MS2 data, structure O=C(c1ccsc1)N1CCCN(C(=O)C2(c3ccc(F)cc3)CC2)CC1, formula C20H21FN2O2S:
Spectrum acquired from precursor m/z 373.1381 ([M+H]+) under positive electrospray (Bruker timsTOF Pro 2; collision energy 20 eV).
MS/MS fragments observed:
110.9906 : 7 / 135.0611 : 61 / 163.0562 : 33 / 193.0799 : 4 / 211.0907 : 9 / 373.1383 : 100
Ion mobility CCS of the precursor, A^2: 179.6
